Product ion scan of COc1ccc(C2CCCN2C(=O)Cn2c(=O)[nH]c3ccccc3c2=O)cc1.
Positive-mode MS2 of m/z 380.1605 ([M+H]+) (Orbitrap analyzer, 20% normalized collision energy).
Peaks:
# major, above 30% of base peak
70.0651 [C4H8N+] / 178.1229 [C11H16NO+] / 203.0454 [C10H7N2O3+]
# moderate, 5-30%
161.0963 [C11H13O+] / 163.0505 [C8H7N2O2+] / 175.0507 [C9H7N2O2+]
# minor, below 5%
193.0612 / 380.1607 [C21H22N3O4+]
